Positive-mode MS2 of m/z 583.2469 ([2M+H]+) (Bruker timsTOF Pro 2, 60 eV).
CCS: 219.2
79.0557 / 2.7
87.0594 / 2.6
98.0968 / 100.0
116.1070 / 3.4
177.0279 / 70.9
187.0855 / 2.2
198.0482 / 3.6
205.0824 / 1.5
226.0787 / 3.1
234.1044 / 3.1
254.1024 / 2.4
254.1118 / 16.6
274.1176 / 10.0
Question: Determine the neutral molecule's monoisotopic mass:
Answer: 291.1195
Question: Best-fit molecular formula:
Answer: C12H16F3N3O2
Question: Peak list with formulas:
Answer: 226.0787 C10H10F2N3O+, 116.1070 C6H14NO+, 98.0968 C6H12N+
Question: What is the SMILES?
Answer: Cc1[nH]nc(C(F)(F)F)c1C(=O)N1CCCC(C)(O)C1
